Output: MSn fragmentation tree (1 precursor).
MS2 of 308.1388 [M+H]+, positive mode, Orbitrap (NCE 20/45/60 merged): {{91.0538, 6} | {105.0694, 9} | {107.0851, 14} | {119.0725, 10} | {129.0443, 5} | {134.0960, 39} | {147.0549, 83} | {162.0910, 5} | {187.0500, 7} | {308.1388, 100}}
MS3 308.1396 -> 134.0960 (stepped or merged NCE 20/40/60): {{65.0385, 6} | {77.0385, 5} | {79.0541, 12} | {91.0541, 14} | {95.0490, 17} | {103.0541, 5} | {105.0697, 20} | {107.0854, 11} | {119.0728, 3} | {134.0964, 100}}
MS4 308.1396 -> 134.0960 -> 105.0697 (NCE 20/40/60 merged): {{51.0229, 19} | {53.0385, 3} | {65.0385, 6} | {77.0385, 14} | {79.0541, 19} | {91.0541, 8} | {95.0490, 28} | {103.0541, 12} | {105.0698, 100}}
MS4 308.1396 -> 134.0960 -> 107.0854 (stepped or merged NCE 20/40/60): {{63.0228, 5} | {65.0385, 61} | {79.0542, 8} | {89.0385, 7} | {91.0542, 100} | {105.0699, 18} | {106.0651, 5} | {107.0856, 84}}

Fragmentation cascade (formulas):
C18H18N3O2+ -(C9H6N2O2)-> C9H12N+ -(CH3N)-> C8H9+
C18H18N3O2+ -(C9H6N2O2)-> C9H12N+ -(CHN)-> C8H11+
Candidate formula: C18H17N3O2. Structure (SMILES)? n1cn(CC(=O)Nc2cc(C)ccc2C)c(=O)c2ccccc12.
